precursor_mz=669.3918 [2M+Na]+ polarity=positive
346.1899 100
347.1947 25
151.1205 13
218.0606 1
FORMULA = C17H26FN3O2
SMILES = COc1cc(C(C)NC(=O)N2CCC(CN(C)C)C2)ccc1F
INSTRUMENT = Bruker timsTOF Pro 2
COLLISION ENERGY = 40 eV
CCS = 258.3
